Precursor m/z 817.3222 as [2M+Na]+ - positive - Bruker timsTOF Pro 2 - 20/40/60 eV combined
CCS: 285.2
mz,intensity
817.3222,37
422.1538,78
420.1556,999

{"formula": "C20H28ClNO5"}
